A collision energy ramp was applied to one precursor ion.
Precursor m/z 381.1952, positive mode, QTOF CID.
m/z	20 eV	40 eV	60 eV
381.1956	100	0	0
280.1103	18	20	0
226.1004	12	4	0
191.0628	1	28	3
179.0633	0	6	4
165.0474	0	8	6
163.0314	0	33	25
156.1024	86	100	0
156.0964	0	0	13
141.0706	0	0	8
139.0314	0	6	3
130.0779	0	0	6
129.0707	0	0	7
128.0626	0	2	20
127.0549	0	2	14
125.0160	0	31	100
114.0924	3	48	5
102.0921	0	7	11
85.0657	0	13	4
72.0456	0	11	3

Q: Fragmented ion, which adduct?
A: [M+NH4]+
Q: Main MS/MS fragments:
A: 280.1103 C13H18N3O2S+, 128.0626 C10H8+, 127.0549 C10H7+, 125.0160 C5H5N2S+, 72.0456 C3H6NO+
Q: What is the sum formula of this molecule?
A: C18H25N3O3S
Q: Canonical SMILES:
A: COc1cc(C(C)NC(=O)N(C)Cc2cscn2)ccc1OC(C)C
